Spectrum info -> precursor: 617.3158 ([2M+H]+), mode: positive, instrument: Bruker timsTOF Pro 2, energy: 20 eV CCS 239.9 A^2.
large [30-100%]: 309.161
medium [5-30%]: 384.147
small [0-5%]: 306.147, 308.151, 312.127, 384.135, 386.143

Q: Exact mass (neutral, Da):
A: 308.1536
Q: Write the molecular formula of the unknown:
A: C16H21FN2O3
Q: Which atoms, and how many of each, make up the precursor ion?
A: C32H43F2N4O6+
Q: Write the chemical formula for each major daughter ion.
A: 309.161 C16H22FN2O3+
